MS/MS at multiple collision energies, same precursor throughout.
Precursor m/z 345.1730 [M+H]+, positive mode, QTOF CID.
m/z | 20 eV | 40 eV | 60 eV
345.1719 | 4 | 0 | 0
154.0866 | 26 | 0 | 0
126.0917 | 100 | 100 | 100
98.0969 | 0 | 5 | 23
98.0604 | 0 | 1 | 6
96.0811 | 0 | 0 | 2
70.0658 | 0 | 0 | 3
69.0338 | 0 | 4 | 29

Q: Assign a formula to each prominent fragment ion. 154.0866 C8H12NO2+, 126.0917 C7H12NO+, 98.0969 C6H12N+, 69.0338 C4H5O+
Which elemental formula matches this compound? C18H21FN4O2
Molecular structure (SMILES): CCC(C(=O)Nc1ccc(-n2cc(C)cn2)c(F)c1)N1CCCC1=O
